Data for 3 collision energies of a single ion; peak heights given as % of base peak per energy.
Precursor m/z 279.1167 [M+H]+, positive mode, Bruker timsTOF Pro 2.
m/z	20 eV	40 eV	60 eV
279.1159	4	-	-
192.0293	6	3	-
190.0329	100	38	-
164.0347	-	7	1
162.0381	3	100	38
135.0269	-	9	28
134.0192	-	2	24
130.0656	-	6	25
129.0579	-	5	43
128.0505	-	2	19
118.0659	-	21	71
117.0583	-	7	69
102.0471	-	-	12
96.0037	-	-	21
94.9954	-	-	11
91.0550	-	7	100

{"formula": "C14H18N2O2S", "name": "N-(4-hydroxybutan-2-yl)-5-methyl-2-(1H-pyrrol-1-yl)thiophene-3-carboxamide", "smiles": "Cc1cc(C(=O)NC(C)CCO)c(-n2cccc2)s1"}
